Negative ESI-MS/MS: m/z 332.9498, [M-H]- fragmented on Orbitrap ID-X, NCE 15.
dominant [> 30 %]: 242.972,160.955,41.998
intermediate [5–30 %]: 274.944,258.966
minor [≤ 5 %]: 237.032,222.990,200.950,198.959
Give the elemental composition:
C11H8Cl2N2O4S
Assigned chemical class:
Benzene and substituted derivatives / Halobenzenes
Top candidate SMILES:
c1(COc2ccc(Cl)cc2Cl)nnc(SCC(=O)O)o1
